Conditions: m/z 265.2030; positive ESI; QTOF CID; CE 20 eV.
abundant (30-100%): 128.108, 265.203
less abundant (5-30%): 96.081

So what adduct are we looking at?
[M+H]+
Theoretical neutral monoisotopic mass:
264.1950
Which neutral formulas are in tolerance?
C11H25FN4O2 (-1.6 ppm), C14H24N4O (+2.7 ppm), C12H29N2O2P (-3.6 ppm); 6 CHNOPSFCl formulas within 10 ppm
Which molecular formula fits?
C14H24N4O
Determine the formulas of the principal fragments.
128.108 C7H14NO+, 96.081 C6H10N+
RDBE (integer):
5
Please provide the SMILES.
COC1CC(CN(C)c2nc(C)cc(C)n2)N(C)C1
